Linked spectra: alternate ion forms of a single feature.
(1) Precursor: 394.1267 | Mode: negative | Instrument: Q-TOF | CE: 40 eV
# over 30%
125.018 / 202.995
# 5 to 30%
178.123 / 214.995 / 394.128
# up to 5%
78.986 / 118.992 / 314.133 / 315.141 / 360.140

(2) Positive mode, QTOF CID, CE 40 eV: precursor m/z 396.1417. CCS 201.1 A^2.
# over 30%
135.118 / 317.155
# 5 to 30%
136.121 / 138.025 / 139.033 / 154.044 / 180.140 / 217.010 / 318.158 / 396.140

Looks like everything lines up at 395.1340 from 394.1267 as [M-H]-; 395.1344 from 396.1417 as [M+H]+ neutral.
Formula	C18H25N3O3S2
Fragments	from the [M-H]- precursor, 315.141 C17H21N3OS-; 214.995 C7H7N2O2S2-; 202.995 C6H7N2O2S2-; 178.123 C11H16NO-; 125.018 C5H5N2S-
Name	N-[5-(adamantane-1-carbonyl)-4H,5H,6H,7H-[1,3]thiazolo[5,4-c]pyridin-2-yl]methanesulfonamide
Smiles	CS(=O)(=O)Nc1nc2c(s1)CN(C(=O)C13CC4CC(CC(C4)C1)C3)CC2
